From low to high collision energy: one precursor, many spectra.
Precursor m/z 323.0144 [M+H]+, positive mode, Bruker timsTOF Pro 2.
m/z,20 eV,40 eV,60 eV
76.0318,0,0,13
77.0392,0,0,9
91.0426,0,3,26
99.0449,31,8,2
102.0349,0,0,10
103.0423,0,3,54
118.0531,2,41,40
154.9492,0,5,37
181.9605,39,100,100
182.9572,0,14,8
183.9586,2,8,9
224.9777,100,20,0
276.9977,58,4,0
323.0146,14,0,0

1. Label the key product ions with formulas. 224.9777 C7H6BrN4+, 154.9492 C6H4Br+, 99.0449 C5H7O2+, 76.0318 C6H4+
2. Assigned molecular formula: C12H11BrN4O2
3. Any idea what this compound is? 2-[5-(4-bromophenyl)-2H-1,2,3,4-tetrazol-2-yl]-2-cyclopropylacetic acid
4. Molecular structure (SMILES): O=C(O)C(C1CC1)n1nnc(-c2ccc(Br)cc2)n1
